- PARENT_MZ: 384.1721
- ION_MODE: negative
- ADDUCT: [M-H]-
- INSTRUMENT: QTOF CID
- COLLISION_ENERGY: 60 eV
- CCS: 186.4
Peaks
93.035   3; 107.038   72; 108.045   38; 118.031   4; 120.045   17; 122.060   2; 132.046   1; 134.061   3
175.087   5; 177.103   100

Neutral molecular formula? C21H24FN3O3
List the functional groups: phenol, aniline nitrogen, urea, benzene ring, piperazine, aryl fluoride
Identify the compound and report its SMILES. O=C(NC1CCCOc2ccc(F)cc21)N1CCN(c2ccccc2O)CC1
Give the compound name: N-(7-fluoro-2,3,4,5-tetrahydro-1-benzoxepin-5-yl)-4-(2-hydroxyphenyl)piperazine-1-carboxamide
